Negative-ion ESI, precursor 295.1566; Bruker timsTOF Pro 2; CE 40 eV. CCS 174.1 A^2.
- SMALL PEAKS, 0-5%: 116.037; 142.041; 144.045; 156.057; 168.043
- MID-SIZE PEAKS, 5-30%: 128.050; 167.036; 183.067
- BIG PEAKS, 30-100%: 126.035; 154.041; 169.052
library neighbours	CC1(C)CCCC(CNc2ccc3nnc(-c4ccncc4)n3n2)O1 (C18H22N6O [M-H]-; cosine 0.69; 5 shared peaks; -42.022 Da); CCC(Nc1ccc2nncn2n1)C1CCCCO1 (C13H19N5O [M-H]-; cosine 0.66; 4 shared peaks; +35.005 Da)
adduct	[M-H]-
candidate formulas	C17H20N4O (+0.6 ppm), C12H20F4N4 (+5.0 ppm), C14H26F2O2S (+5.8 ppm), C10H25N4O4P (+8.6 ppm), C13H26ClFN2O2 (-9.5 ppm); 20 CHNOPSFCl formulas within 10 ppm
formula	C17H20N4O
precursor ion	C17H19N4O-
rdbe	10
smiles	N#Cc1nnc2ccccc2c1NCC1(O)CCCCCC1
name	4-{[(1-hydroxycycloheptyl)methyl]amino}cinnoline-3-carbonitrile
